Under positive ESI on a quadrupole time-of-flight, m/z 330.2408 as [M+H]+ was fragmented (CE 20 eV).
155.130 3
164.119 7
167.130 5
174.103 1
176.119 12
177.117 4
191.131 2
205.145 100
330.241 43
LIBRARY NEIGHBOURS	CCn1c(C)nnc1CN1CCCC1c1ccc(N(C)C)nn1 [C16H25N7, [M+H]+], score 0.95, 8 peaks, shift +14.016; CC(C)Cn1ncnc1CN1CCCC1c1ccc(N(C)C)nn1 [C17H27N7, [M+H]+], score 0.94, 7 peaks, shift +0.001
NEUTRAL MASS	329.2328
FORMULA	C17H27N7
GROUPS	tertiary amine, pyrrolidine
SMILES	CC(C)c1nnc(CN2CCCC2c2ccc(N(C)C)nn2)n1C
